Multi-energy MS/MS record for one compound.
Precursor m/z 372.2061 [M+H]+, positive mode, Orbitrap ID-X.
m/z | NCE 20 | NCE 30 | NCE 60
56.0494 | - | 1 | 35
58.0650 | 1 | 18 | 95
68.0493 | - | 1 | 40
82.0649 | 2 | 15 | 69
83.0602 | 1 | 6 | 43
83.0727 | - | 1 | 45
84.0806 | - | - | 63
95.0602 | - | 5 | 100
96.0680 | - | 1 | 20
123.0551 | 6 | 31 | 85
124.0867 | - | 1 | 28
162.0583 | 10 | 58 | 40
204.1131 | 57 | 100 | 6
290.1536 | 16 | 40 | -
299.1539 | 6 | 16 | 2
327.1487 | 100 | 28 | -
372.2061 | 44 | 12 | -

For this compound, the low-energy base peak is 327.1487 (C14H23N4O3S+) and the high-energy base peak is 95.0602 (C5H7N2+).
fragments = 327.1487 C14H23N4O3S+; 299.1539 C13H23N4O2S+; 290.1536 C12H24N3O3S+; 204.1131 C11H14N3O+; 162.0583 C6H12NO2S+; 124.0867 C6H10N3+; 123.0551 C6H7N2O+; 96.0680 C5H8N2+
formula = C16H29N5O3S
smiles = S(C)(=O)(=O)N(CC)C1CCN(C(=O)C(c2cncn2C)N(C)C)CC1
